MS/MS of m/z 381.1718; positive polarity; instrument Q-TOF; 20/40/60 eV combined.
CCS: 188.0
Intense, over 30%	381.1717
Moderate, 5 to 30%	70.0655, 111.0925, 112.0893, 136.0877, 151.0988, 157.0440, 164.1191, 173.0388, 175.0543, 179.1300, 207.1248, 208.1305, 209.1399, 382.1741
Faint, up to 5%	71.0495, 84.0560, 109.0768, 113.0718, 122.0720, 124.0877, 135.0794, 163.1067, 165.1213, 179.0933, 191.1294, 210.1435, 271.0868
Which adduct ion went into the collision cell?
[M+H]+
Q: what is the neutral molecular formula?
C16H24N6O3S
Top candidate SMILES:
CCn1nccc1N1CCCC(NS(=O)(=O)c2c[nH]c(C(C)C)n2)C1=O
